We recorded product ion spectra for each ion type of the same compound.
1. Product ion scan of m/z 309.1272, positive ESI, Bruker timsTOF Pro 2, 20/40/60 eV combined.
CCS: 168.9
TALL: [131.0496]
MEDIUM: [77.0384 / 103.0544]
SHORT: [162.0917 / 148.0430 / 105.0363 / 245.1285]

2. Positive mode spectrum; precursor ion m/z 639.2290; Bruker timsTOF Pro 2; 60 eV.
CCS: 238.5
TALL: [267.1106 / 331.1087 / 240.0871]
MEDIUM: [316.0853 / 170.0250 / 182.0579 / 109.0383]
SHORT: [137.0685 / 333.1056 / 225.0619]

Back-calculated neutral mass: 308.1199 from 309.1272 as [M+H]+, 308.1199 from 639.2290 as [2M+Na]+.
Q: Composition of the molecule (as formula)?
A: C15H20N2O3S
Q: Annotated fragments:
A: from the [M+H]+ precursor, 162.0917 C10H12NO+; 148.0430 C5H10NO2S+; 131.0496 C9H7O+; 103.0544 C8H7+; 77.0384 C6H5+
Q: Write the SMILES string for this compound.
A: CN(Cc1cc2ccccc2o1)C(=O)NCCCS(C)=O
